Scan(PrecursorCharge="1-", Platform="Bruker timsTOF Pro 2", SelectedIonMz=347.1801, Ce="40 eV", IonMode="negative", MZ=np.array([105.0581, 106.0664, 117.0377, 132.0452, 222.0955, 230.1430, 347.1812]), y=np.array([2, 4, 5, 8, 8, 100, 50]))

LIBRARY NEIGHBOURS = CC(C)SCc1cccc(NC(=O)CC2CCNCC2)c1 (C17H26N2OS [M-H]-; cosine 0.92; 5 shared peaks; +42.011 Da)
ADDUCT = [M-H]-
FORMULA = C19H28N2O2S
SMILES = O=C(CC1CCNCC1)Nc1cccc(CSC2CCOCC2)c1
